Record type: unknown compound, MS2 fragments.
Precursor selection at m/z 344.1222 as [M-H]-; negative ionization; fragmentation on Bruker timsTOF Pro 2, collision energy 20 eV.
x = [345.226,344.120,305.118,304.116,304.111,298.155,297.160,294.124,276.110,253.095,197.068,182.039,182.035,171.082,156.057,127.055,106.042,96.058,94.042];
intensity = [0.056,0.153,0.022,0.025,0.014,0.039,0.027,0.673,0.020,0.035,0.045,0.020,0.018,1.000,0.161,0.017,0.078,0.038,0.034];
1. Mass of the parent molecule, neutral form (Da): 345.1289
2. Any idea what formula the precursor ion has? C18H16F2N3O2-
3. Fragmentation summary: 294.124 C17H16N3O2-, 171.082 C12H11O-, 106.042 C5H4N3-
4. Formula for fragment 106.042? C5H4N3-
5. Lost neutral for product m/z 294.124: CF2
6. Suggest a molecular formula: C18H17F2N3O2
7. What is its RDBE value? 11
8. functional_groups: amide; methoxy; benzene ring; imidazole
9. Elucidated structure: COc1ccc2cccc(CC(=O)NCc3nccn3C(F)F)c2c1
